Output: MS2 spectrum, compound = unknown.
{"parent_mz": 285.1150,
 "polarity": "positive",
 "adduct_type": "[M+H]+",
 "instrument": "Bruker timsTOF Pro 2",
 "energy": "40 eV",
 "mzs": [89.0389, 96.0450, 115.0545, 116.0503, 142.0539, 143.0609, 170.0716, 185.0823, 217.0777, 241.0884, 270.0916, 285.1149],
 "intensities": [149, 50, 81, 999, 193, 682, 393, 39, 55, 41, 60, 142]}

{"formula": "C15H13FN4O", "smiles": "CCc1ncnc(Oc2ccc(-n3cccn3)cc2)c1F", "name": "4-ethyl-5-fluoro-6-[4-(1H-pyrazol-1-yl)phenoxy]pyrimidine"}
